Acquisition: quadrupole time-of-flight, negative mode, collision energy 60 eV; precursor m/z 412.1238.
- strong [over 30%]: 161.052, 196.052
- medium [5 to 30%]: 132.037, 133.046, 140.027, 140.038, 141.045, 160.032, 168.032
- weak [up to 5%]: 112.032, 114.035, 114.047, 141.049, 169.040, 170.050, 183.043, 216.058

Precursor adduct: [M-H]-
Molecule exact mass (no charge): 413.1306
Precursor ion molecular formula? C22H20ClFN3O2-
What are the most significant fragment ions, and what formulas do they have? 216.058 C11H7FN3O-, 196.052 C11H6N3O-, 169.040 C10H5N2O-, 161.052 C9H6FN2-, 141.045 C9H5N2-
Formula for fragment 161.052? C9H6FN2-
Loss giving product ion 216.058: C11H13ClO
Formula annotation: C22H21ClFN3O2
Q: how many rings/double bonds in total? 13
Functional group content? amide, benzene ring, pyrazole, aryl fluoride, aryl chloride
In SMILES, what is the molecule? O=C(NCC1(c2cccc(Cl)c2)CCOCC1)c1c[nH]nc1-c1ccccc1F
